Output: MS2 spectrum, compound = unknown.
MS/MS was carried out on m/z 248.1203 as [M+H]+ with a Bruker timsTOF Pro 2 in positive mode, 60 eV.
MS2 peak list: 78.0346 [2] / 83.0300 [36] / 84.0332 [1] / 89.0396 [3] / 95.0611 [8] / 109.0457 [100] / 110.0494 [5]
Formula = C13H14FN3O
Smiles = Cc1n[nH]c(C)c1NC(=O)Cc1ccccc1F
